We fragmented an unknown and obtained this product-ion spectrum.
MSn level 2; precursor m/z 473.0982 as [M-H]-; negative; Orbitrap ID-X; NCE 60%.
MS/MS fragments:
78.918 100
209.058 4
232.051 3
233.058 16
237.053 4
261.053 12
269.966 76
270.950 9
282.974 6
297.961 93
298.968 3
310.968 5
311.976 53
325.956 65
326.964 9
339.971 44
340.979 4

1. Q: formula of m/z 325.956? C14H5BrN3O2-
2. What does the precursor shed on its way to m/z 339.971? C7H16FN
3. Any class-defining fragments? 78.918 = bromide
4. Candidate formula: C22H24BrFN4O2
5. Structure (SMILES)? COc1cc2c(Nc3ccc(Br)cc3F)ncnc2cc1OCC1CCN(C)CC1
6. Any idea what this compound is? Vandetanib
